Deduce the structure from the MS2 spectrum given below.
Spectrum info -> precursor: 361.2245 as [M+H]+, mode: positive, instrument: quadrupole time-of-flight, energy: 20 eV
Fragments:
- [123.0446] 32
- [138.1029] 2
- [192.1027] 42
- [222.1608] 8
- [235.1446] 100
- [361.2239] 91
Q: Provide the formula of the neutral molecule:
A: C19H28N4O3
Q: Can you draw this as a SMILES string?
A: CCCCc1nc(CN2CCC(NC(=O)c3cc(C)oc3C)CC2)no1
